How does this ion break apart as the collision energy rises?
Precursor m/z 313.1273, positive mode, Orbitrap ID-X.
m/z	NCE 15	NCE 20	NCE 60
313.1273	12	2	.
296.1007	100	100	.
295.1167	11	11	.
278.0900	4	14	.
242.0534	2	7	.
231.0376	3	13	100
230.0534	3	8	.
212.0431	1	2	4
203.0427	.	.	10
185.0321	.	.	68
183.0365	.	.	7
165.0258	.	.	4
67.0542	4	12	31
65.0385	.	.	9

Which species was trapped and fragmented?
[M+H]+
Which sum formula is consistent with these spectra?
C14H15F3N4O
Best-matching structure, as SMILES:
O=C(NCC(N)C1CC1)c1cccn2cc(C(F)(F)F)nc12
